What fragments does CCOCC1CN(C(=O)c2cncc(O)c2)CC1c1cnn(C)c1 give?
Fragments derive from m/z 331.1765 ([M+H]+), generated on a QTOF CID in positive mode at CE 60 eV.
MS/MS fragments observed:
• peak 94.0289 I=100
• peak 122.0240 I=17
• peak 124.0397 I=13
• peak 95.0604 I=13
• peak 96.0448 I=13
• peak 76.0180 I=6
• peak 77.0390 I=2
• peak 151.0503 I=2
CCS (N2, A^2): 180.6
